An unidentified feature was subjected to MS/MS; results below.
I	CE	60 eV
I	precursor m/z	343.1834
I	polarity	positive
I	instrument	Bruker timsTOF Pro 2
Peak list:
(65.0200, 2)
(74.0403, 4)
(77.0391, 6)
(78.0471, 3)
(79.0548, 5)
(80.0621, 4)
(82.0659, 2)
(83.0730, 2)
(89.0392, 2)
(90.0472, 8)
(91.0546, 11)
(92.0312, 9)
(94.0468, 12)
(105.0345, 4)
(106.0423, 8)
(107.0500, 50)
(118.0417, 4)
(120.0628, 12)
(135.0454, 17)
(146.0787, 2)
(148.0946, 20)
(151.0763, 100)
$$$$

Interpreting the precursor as [M+H]+ gives M = 343.1834 - 1.0073, i.e. 342.1761 Da.
44 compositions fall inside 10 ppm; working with C17H24F2N2O3 (+1.8 ppm; RDBE 6).
Interpreting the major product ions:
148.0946 C7H12F2N+, loss of C10H13NO3
120.0628 C5H8F2N+, loss of C12H17NO3
118.0417 C8H6O+, loss of C9H19F2N2O2
94.0468 C3H6F2N+, loss of C14H19NO3
92.0312 C3H4F2N+, loss of C14H21NO3
91.0546 C7H7+, loss of C10H18F2N2O3; benzyl/tropylium
77.0391 C6H5+, loss of C11H20F2N2O3; phenyl
Assign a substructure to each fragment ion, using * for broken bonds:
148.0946 *C1CCN(CC(F)F)CC1
Final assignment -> N-[1-(2,2-difluoroethyl)piperidin-4-yl]-2-(3,4-dimethoxyphenyl)acetamide, C17H24F2N2O3, c1cc(CC(=O)NC2CCN(CC(F)F)CC2)cc(OC)c1OC
